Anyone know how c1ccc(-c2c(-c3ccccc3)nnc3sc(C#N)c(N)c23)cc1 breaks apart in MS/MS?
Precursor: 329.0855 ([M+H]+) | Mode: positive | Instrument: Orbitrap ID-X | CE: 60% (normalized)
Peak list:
329.085 (1.00) (C19H13N4S+),
295.098 (0.35),
104.049 (0.34),
270.103 (0.29),
226.043 (0.29) (C12H8N3S+),
199.032 (0.26),
155.060 (0.25),
193.063 (0.18),
251.038 (0.18) (C13H7N4S+),
172.021 (0.17),
259.110 (0.17),
225.036 (0.16) (C12H7N3S+),
250.056 (0.15),
302.075 (0.14) (C18H12N3S+),
258.102 (0.14),
237.035 (0.14) (C13H7N3S+)
